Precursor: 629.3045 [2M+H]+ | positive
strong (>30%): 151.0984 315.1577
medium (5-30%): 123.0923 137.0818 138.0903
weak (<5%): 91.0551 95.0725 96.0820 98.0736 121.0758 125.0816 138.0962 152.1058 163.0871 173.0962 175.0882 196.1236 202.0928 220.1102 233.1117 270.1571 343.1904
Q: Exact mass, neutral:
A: 314.1491
Q: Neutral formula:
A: C15H18N6O2
Q: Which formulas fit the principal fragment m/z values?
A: 315.1577 C15H19N6O2+, 151.0984 C7H11N4+, 137.0818 C6H9N4+, 123.0923 C7H11N2+
Q: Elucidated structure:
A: Cc1oc(NC(=O)CN2CCn3c(C)nnc3C2)c(C#N)c1C
Q: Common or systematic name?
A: N-(3-cyano-4,5-dimethylfuran-2-yl)-2-{3-methyl-5H,6H,7H,8H-[1,2,4]triazolo[4,3-a]pyrazin-7-yl}acetamide
Q: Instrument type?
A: Bruker timsTOF Pro 2
Q: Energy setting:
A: 60 eV
Q: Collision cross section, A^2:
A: 240.3
